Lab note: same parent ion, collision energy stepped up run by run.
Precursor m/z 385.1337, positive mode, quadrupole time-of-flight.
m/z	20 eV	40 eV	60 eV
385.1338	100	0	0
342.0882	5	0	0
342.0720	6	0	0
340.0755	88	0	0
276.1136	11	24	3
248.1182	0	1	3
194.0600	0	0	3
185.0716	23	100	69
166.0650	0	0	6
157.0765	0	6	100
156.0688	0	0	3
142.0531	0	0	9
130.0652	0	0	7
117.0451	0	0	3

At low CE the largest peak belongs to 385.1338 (C19H21N4O3S+); by high CE, 157.0765 (C10H9N2+) is largest.
adduct	[M+H]+
fragments	340.0755 C17H14N3O3S+; 276.1136 C17H14N3O+; 185.0716 C11H9N2O+; 157.0765 C10H9N2+
formula	C19H20N4O3S
smiles	n1c(C)c(C)nc2ccc(C(=O)Nc3ccc(S(=O)(=O)N(C)C)cc3)cc12
